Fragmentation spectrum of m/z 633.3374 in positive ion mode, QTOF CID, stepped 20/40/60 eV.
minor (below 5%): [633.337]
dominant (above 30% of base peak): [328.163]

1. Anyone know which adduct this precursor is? [2M+Na]+
2. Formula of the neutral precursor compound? C16H23N3O3
